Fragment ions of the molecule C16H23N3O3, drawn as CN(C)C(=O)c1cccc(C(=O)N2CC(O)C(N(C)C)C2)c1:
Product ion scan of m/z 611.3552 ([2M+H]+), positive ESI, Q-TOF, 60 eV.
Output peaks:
133.0294	3
148.0765	3
176.0716	100
243.1138	5
261.1243	15
262.1556	4
306.1825	20
CCS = 237.2
